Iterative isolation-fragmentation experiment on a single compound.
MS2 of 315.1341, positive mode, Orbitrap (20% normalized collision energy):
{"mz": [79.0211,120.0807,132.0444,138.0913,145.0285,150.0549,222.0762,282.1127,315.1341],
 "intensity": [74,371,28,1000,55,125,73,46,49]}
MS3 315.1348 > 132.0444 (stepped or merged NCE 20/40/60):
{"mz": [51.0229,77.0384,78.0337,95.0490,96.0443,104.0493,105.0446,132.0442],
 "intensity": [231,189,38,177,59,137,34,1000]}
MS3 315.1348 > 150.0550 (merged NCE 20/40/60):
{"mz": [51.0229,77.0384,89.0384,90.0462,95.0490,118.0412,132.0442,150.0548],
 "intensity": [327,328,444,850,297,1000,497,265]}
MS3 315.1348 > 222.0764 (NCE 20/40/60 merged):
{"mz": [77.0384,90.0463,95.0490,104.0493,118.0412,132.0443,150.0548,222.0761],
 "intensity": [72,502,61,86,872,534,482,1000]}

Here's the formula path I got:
C17H19N2O4+ -(C9H13NO3)-> C8H6NO+
C17H19N2O4+ -(C9H11NO2)-> C8H8NO2+
C17H19N2O4+ -(C6H7N)-> C11H12NO4+
Adduct: [M+H]+
Formula: C17H18N2O4
Class: Phenylacetamides
Smiles: O=C(NO)c1ccc(CC(=O)N(CCO)c2ccccc2)cc1
Name: HPOB
